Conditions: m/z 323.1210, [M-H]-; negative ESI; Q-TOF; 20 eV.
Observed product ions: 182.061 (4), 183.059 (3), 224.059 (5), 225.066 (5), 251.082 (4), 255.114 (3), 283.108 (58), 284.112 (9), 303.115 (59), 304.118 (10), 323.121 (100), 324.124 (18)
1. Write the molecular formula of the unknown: C16H18F2N2O3
2. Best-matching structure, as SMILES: COCCN(CC(F)F)C(=O)c1cnc2c(C)cccc2c1O
